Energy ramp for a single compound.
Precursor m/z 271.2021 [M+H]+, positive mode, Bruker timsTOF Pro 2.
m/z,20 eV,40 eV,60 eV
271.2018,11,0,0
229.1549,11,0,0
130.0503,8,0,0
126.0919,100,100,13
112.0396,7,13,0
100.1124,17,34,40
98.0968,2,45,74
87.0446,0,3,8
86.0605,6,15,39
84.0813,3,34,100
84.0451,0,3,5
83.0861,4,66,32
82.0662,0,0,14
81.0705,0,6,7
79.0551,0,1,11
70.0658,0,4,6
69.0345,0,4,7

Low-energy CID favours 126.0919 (C7H12NO+), whereas high-energy CID favours 84.0813 (C5H10N+).
Q: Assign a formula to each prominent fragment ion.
229.1549 C11H21N2O3+; 126.0919 C7H12NO+; 112.0396 C5H6NO2+; 100.1124 C6H14N+; 98.0968 C6H12N+; 86.0605 C4H8NO+; 84.0813 C5H10N+; 83.0861 C6H11+
Formula:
C14H26N2O3
Structure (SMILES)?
CC1CCCN(C(=O)NCCCC(=O)OC(C)C)C1
